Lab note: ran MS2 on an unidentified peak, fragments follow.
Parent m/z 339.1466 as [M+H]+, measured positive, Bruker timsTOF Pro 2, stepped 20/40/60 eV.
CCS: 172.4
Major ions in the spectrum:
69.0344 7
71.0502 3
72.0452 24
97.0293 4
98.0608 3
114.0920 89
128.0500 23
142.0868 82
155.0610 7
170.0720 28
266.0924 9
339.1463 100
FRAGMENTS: 266.0924 C15H12N3O2+; 170.0720 C10H8N3+; 142.0868 C7H12NO2+; 128.0500 C9H6N+; 114.0920 C6H12NO+; 97.0293 C5H5O2+; 72.0452 C3H6NO+; 69.0344 C4H5O+
FORMULA: C18H18N4O3
RDBE: 12
NAME: (2R,5S)-5-[3-(isoquinolin-1-yl)-1,2,4-oxadiazol-5-yl]-N,N-dimethyloxolane-2-carboxamide
SMILES: CN(C)C(=O)C1CCC(c2nc(-c3nccc4ccccc34)no2)O1
